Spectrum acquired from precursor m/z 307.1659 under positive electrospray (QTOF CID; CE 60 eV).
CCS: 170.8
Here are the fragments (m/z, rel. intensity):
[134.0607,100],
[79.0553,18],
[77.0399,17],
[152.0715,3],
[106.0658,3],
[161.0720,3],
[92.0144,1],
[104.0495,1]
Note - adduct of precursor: [M+H]+. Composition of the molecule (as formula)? C16H22N2O4. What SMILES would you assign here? COCCC1COCCN1C(=O)c1cc2c(cn1)OCCC2.
